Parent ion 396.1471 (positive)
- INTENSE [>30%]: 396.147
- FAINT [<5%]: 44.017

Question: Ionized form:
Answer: [M+H]+
Question: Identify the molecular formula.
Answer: C22H22ClN3O2
Question: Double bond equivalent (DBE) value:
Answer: 13
Question: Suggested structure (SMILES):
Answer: CCOC(=O)C1CCN(c2nc(-c3ccc(Cl)cc3)nc3ccccc23)CC1
Question: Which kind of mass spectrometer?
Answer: Orbitrap ID-X
Question: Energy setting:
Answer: 20% (normalized)
